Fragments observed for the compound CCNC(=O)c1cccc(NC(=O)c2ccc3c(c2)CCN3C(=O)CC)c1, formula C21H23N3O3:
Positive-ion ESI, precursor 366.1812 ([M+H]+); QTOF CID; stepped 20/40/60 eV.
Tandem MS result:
strong (>30%): 146.061 [C9H8NO+] 202.087 [C12H12NO2+] 310.156 [C18H20N3O2+] 321.124 [C19H17N2O3+]
medium (5-30%): 118.066 [C8H8N+] 144.045 [C9H6NO+] 237.102 [C15H13N2O+] 265.098 [C16H13N2O2+] 366.182 [C21H24N3O3+]
weak (<5%): 91.055 [C7H7+] 117.058 [C8H7N+] 120.081 [C8H10N+]
CCS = 200.8
